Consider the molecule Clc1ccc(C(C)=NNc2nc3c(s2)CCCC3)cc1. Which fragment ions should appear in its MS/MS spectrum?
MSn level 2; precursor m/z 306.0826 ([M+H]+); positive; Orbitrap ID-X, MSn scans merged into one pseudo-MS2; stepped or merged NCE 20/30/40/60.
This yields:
42.0338 <16> 67.0541 <15> 94.0650 <12> 111.0262 <10> 126.0371 <72> 153.0481 <100> 154.0418 <77> 306.0829 <25>
